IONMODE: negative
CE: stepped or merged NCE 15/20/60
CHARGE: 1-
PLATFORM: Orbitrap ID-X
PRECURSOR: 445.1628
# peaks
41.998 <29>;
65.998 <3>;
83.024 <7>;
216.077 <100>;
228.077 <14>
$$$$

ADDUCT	[M-H]-
NEUTRAL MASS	446.1703
FORMULA	C23H22N6O4
FRAGMENTS	41.998 CNO-
GROUPS	benzene ring; pyrimidine
SMILES	c1(=O)[nH]c(=O)c(Cc2c(N)n(Cc3ccccc3)c(=O)[nH]c2=O)c(N)n1Cc1ccccc1
